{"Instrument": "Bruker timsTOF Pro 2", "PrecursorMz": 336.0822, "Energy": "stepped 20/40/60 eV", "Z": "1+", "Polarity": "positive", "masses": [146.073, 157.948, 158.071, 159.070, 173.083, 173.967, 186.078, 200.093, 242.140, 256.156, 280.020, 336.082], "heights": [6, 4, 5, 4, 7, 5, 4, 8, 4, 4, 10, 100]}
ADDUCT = [M+H]+
NEUTRAL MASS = 335.0746
FRAGMENTS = 280.020 C10H11BrN5+; 200.093 C10H10N5+; 173.967 C4H5BrN3+
NEUTRAL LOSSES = C4H8 (butene) to 280.020
FORMULA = C14H18BrN5
RDBE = 8
SMILES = CC(C)Cn1ncc(Nc2ncncc2Br)c1C1CC1
